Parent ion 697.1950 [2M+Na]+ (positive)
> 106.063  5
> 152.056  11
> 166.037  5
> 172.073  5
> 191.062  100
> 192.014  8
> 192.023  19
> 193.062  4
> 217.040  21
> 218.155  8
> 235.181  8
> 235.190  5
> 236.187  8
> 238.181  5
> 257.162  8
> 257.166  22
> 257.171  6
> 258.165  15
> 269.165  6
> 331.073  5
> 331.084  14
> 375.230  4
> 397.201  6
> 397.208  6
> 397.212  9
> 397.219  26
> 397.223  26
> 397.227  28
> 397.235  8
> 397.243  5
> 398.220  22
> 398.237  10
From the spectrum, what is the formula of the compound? C14H19N5OS2. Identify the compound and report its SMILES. CCCc1nnc(NC(=O)NC(c2ncc(C)s2)C2CC2)s1. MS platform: Bruker timsTOF Pro 2. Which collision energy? 60 eV. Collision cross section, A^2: 259.8.
